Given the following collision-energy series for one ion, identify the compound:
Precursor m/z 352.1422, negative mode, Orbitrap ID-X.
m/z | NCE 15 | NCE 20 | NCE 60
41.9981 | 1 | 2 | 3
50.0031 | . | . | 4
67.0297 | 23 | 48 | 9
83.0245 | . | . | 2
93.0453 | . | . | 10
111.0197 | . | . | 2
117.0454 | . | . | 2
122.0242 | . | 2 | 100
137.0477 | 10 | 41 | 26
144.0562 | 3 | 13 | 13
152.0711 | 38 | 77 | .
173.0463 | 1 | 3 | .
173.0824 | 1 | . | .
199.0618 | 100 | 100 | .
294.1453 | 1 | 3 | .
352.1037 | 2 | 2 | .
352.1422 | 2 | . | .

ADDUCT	[M-H]-
FRAGMENTS	199.0618 C10H7N4O-; 152.0711 C8H10NO2-; 144.0562 C8H6N3-; 67.0297 C3H3N2-
FORMULA	C18H19N5O3
SMILES	COc1ccc(OC)c(NC(=O)NCc2cccnc2-n2ccnc2)c1
